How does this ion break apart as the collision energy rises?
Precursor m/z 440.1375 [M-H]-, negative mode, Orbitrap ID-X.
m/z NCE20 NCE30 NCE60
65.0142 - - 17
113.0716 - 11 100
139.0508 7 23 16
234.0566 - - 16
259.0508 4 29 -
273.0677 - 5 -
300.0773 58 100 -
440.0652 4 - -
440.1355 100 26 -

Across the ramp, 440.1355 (C19H21F3N5O2S-) is the base peak at the low end and 113.0716 (C5H9N2O-) at the high end.
Fragments: 139.0508 C6H7N2O2-; 113.0716 C5H9N2O-; 65.0142 C3HN2-
Formula: C19H22F3N5O2S
Class: Amino acids, peptides, and analogues
Smiles: c1(C)nc(NC(=O)N2CCCC2C(N)=O)sc1-c1ccnc(C(C)(C)C(F)(F)F)c1
Name: alpelisib
